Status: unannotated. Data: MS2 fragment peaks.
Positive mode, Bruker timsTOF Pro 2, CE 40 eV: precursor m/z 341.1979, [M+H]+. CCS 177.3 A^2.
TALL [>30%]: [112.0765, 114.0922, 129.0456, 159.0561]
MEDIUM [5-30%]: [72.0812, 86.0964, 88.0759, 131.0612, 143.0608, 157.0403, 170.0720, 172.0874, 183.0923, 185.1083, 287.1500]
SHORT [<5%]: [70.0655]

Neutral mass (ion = [M+H]+): 341.1979 - 1.0073 = 340.1906 Da.
39 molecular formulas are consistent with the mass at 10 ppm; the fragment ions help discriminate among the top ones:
C11H26ClFN8O +1.2 ppm, 57%
C10H26FN8O2P +1.7 ppm, 61%
C19H24N4O2 +2.1 ppm, 100%
C9H22F2N10O2 +3.2 ppm, 46%
C12H21FN10O +6.6 ppm, 88%
Formula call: C19H24N4O2 | +2.1 ppm | RDBE 10
Going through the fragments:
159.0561 C9H7N2O+, loss of C10H18N2O
131.0612 C8H7N2+, loss of C11H18N2O2
129.0456 C8H5N2+, loss of C11H20N2O2
114.0922 C6H12NO+, loss of C13H13N3O
112.0765 C6H10NO+, loss of C13H15N3O
Cleavage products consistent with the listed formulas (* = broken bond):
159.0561 *C(=O)c1nccc2cccnc12
131.0612 *c1nccc2cccnc12
129.0456 *c1nccc2cccnc12
114.0922 *CC1CN(C)CCO1
The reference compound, CN1CCOC(CN(CC2CC2)C(=O)c2nccc3cccnc23)C1, has the formula C19H24N4O2.
